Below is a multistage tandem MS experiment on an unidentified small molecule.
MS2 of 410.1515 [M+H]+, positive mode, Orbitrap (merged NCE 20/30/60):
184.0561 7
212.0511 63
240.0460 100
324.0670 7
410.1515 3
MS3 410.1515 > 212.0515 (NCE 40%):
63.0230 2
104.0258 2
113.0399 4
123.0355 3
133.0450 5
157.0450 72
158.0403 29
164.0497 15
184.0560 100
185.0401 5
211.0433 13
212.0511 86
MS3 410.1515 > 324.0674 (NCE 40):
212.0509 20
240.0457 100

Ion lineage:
C22H21FN3O4+ -(C9H14N2O3)-> C13H7FNO+
Formula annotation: C22H20FN3O4. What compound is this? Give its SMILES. O=C(c1ccc(-c2nc3ccc(F)cc3o2)cc1)N1CCN(C(=O)C2(O)CC2)CC1.
